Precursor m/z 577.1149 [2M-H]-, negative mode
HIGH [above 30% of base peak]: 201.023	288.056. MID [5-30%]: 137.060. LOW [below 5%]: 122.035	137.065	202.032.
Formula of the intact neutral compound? C11H15NO6S
What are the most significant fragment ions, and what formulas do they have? 288.056 C11H14NO6S-; 201.023 C8H9O4S-; 137.060 C8H9O2-
Present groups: carboxylic acid, methoxy, sulfonamide, benzene ring
Structure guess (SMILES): O(C)c1cc(OC)cc(S(=O)(=O)N(C)CC(=O)O)c1
Which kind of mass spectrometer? Bruker timsTOF Pro 2
Energy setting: 20/40/60 eV combined
CCS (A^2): 224.2
